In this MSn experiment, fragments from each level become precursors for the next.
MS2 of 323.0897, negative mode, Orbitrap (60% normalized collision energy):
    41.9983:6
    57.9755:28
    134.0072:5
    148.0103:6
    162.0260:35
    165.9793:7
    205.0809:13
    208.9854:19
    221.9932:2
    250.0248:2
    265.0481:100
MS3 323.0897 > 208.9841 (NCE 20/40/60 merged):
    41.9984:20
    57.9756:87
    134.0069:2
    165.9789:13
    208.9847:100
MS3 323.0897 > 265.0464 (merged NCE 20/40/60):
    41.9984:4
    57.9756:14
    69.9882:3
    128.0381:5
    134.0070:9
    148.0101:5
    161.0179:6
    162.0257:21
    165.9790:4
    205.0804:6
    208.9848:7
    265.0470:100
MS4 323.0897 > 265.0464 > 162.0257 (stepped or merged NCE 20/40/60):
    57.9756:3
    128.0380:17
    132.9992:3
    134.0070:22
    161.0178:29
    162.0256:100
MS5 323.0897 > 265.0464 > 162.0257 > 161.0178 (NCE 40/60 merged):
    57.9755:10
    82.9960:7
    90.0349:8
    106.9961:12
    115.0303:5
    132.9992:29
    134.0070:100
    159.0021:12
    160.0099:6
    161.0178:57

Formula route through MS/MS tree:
C15H19N2O2S2- -(C7H14O)-> C8H5N2OS2-
C15H19N2O2S2- -(C3H6O)-> C12H13N2OS2-
ADDUCT	[M-H]-
FORMULA	C15H20N2O2S2
SMILES	CC(C)Cn1c(=S)[nH]c2sc3c(c2c1=O)CC(C)(C)OC3
